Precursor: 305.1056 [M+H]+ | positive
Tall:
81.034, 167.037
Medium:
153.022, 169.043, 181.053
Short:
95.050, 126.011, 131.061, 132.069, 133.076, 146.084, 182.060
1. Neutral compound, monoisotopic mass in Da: 304.0979
2. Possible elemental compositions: C16H17ClN2O2 (+1.5 ppm), C10H21FO7S (-2.9 ppm), C14H22ClO3P (-3.9 ppm); 55 CHNOPSFCl formulas within 10 ppm
3. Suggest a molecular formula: C16H17ClN2O2
4. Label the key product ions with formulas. 167.037 C8H8ClN2+, 153.022 C7H6ClN2+, 81.034 C5H5O+
5. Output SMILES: CN1CCN(C(=O)CCc2ccco2)c2cc(Cl)ccc21
6. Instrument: Bruker timsTOF Pro 2
7. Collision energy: 60 eV
8. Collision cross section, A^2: 169.0
